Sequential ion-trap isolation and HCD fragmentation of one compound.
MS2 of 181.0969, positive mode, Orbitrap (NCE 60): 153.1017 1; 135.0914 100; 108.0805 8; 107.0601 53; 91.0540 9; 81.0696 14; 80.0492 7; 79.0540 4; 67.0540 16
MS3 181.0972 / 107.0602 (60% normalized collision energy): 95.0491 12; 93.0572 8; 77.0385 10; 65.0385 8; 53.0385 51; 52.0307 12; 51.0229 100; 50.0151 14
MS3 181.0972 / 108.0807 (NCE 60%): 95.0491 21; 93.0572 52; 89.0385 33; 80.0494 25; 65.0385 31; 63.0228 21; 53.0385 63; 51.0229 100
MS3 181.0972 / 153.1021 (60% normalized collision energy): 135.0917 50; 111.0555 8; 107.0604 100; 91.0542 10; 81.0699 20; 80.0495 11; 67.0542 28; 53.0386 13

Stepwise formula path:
C9H13N2O2+, minus C3H6O2 gives C6H7N2+
C9H13N2O2+, minus CO gives C8H13N2O+
Anyone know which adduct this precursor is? [M+H]+
What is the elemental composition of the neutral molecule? C9H12N2O2
Please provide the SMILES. C(C(=O)O)c1n[nH]c2c1CCCC2
